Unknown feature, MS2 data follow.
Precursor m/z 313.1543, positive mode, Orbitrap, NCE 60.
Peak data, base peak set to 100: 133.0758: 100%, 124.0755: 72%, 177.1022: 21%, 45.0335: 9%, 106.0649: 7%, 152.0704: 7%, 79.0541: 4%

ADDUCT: [M+H]+
FORMULA: C18H20N2O3
RDBE: 10
SMILES: COc1ccc2c(c1)OCCN(C(=O)c1ncc(C)cc1C)C2
